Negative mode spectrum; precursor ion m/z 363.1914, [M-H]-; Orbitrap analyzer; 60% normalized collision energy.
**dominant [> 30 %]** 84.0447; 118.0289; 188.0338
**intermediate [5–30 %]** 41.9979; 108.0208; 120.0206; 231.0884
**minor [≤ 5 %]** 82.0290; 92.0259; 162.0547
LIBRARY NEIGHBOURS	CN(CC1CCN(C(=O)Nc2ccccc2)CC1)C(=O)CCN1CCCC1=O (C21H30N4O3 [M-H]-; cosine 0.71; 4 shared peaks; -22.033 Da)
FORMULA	C19H28N2O5
FRAGMENTS	231.0884 C13H13NO3-, 188.0338 C10H6NO3-, 120.0206 C7H4O2-, 118.0289 C7H4NO-, 92.0259 C6H4O-, 84.0447 C4H6NO-, 41.9979 CNO-
SMILES	COC(=O)CCCNC(=O)C(CC(C)C)NC(=O)c1ccc(OC)cc1
